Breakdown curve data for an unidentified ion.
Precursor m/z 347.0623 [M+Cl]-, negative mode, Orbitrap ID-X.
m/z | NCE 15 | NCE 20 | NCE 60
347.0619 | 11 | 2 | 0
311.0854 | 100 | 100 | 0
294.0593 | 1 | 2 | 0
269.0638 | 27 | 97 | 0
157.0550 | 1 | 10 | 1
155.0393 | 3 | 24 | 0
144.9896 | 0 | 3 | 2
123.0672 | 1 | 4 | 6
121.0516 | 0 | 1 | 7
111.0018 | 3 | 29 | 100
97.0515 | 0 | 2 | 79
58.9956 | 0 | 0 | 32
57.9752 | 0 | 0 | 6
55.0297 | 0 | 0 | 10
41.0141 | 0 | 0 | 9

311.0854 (C10H15N8S2-) dominates at low energy and 111.0018 (C4H3N2S-) at high energy.
Main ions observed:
311.0854 C10H15N8S2-, 269.0638 C9H13N6S2-, 155.0393 C5H7N4S-, 111.0018 C4H3N2S-, 97.0515 C3H5N4-, 58.9956 C2H3S-
State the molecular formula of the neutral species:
C10H16N8S2
Output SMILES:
CN=C(NC#N)NCCSCc1csc(N=C(N)N)n1
Best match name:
Tiotidine
